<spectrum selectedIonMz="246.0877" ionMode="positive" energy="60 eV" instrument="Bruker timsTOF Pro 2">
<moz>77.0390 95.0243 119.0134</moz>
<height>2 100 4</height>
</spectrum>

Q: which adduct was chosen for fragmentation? [M+H]+
Neutral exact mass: 245.0800
Which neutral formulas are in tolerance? C12H11N3O3 (+1.6 ppm), C7H11F4N3O2 (+6.9 ppm), C10H8FN7 (-8.6 ppm); 19 CHNOPSFCl formulas within 10 ppm
Assigned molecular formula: C12H11N3O3
Main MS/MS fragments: 119.0134 C7H3O2+, 95.0243 C4H3N2O+
Do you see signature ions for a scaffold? 77.0390 = phenyl
Which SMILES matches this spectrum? COC(=O)c1cccc(NC(=O)c2cc[nH]n2)c1
